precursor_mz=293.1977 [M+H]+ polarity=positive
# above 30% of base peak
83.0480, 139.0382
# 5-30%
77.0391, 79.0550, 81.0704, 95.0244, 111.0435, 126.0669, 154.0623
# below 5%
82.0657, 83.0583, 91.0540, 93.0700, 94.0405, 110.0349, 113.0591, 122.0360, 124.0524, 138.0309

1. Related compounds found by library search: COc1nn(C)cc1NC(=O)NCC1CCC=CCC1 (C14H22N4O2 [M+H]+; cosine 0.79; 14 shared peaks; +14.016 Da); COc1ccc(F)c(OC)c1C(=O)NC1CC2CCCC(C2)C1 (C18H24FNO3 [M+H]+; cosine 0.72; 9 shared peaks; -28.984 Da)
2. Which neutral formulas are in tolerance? C8H24N10S (-0.6 ppm), C15H24N4O2 (+1.7 ppm), C14H29ClN2O2 (-4.6 ppm), C8H21FN10O (+7.0 ppm); 10 CHNOPSFCl formulas within 10 ppm
3. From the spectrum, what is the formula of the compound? C15H24N4O2
4. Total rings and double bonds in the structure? 6
5. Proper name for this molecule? N-(3-methoxy-1-methyl-1H-pyrazol-4-yl)-1-(propan-2-yl)-2-azaspiro[3.3]heptane-2-carboxamide
6. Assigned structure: O=C(Nc1cn(C)nc1OC)N1CC2(CCC2)C1C(C)C
7. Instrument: Bruker timsTOF Pro 2
8. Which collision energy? 60 eV
9. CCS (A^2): 172.6
